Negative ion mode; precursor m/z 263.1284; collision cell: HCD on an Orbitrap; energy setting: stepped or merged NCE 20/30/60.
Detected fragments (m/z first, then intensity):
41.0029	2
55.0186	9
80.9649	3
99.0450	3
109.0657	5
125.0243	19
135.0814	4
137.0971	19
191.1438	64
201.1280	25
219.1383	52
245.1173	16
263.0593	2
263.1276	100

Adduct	[M-H]-
Formula	C15H20O4
Fragments	245.1173 C15H17O3-; 219.1383 C14H19O2-; 201.1280 C14H17O-; 191.1438 C13H19O-
Rdbe	6
Np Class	Terpenoids > Sesquiterpenoids
Groups	lactone, ketone, alcohol
Smiles	CC1=CCCC(C)C(=O)CC2=C(C)C(=O)OC2(O)C1
Name	(9E)-11a-hydroxy-3,6,10-trimethyl-6,7,8,11-tetrahydro-4H-cyclodeca[b]furan-2,5-dione
Reported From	Curcuma wenyujin, Curcuma aromatica
